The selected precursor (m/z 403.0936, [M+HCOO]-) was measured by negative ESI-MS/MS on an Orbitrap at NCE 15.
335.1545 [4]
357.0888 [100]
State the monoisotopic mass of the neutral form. 358.0963. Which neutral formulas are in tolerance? C19H16F2N2OS (+0.7 ppm), C16H17F3N2O2S (-2.5 ppm), C18H15FN2O5 (-3.1 ppm), C22H15FN2S (+3.9 ppm), C12H20ClF5O4 (-4.6 ppm); 65 CHNOPSFCl formulas within 5 ppm. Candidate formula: C16H17F3N2O2S. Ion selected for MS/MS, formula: C17H18F3N2O4S-. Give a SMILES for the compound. O=C(NCCC(CCO)c1cccs1)c1ccc(C(F)(F)F)nc1.
